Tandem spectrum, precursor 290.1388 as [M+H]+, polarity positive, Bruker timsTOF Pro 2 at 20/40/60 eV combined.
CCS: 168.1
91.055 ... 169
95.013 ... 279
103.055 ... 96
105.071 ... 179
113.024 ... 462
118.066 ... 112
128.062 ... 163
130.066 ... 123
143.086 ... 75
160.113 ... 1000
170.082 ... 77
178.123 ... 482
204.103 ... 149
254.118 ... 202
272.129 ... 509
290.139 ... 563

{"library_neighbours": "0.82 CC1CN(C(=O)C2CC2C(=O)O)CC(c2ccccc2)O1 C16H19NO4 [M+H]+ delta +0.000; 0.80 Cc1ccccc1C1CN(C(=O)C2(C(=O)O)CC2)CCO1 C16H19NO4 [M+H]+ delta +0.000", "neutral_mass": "289.1314", "candidate_formulas": "C16H19NO4 (+0.4 ppm), C14H21F2NOS (+1.1 ppm), C11H20ClN5O2 (+3.4 ppm), C9H16FN7O3 (+5.7 ppm), C12H15N7O2 (+9.7 ppm); 22 CHNOPSFCl formulas within 10 ppm", "formula": "C16H19NO4", "fragments": "272.129 C16H18NO3+, 178.123 C11H16NO+, 160.113 C11H14N+, 113.024 C5H5O3+, 95.013 C5H3O2+", "smiles": "CC1CN(C(=O)C2(C(=O)O)CC2)CC(c2ccccc2)O1", "name": "1-(2-methyl-6-phenylmorpholine-4-carbonyl)cyclopropane-1-carboxylic acid"}
